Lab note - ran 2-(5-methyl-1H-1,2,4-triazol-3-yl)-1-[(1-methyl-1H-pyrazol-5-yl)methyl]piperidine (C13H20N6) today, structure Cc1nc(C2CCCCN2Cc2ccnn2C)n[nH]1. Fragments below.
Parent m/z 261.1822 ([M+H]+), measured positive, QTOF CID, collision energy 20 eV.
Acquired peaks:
productMz <- c(95.0614, 178.1344, 261.1827, 165.1142, 178.1094, 179.1323, 84.0821, 84.0566)
y <- c(1.00, 0.81, 0.76, 0.39, 0.15, 0.14, 0.12, 0.03)
ion <- c("C5H7N2+", "C10H16N3+", "C13H21N6+", "C8H13N4+", NA, NA, "C5H10N+", "C3H6N3+")
